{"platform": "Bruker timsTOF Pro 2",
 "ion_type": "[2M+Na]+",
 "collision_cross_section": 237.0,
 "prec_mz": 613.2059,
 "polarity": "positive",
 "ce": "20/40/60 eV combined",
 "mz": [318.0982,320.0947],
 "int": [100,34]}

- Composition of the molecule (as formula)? C14H18ClN3O2
- Annotated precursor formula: C28H36Cl2N6NaO4+
- Determine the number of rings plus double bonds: 7
